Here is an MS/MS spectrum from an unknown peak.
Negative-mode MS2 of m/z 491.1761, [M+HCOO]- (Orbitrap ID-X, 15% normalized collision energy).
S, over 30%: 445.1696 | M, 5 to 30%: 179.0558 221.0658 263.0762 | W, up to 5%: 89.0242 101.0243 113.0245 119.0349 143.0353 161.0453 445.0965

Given [M+HCOO]-, one obtains M = 491.1761 - 44.9982 = 446.1779 Da.
101 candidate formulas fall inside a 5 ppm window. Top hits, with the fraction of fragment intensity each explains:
C14H31N4O10P +0.3 ppm, 100%
C16H28FN8O2PS +0.3 ppm, 100%
C15H35N4O5PS2 -1.7 ppm, 100%
C20H30O11 -2.0 ppm, 98%
Coverage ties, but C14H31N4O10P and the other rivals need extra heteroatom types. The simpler C20H30O11 is right (-2.0 ppm; RDBE 6).
With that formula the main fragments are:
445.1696 C20H29O11-, loss of formic acid from the adduct (CH2O2)
263.0762 C10H15O8-, loss of C11H16O5
221.0658 C8H13O7-, loss of C13H18O6
179.0558 C6H11O6-, loss of C15H20O7
161.0453 C6H9O5-, loss of C15H22O8
89.0242 C3H5O3-, loss of C18H26O10
Classification: Organooxygen compounds / Carbohydrates and carbohydrate conjugates
Verdict: Phenethyl sophoroside, formula C20H30O11, SMILES OCC1OC(OC2C(OCCc3ccccc3)OC(CO)C(O)C2O)C(O)C(O)C1O.
